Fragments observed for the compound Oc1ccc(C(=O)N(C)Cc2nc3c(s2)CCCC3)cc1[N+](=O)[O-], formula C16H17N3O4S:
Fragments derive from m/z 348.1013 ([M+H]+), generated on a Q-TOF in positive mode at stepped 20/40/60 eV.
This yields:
77.039   0.03 | 111.027   0.07 | 112.034   0.03 | 120.021   0.04 | 152.053   1.00 | 154.049   0.05 | 166.014   0.04 | 348.102   0.13
Ion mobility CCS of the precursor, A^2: 183.8
